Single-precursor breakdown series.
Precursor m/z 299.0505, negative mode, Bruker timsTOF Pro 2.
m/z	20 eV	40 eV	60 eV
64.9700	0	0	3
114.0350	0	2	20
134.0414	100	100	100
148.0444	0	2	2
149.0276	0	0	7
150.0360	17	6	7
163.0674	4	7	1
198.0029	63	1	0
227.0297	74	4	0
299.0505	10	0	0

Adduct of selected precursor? [M-H]-
Top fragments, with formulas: 227.0297 C9H8FN2O2S-, 198.0029 C8H5FNO2S-, 134.0414 C8H5FN-, 114.0350 C8H4N-
Which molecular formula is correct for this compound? C12H13FN2O4S
Proposed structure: Cc1cc(F)cc(C#N)c1S(=O)(=O)N(C)C(C)C(=O)O
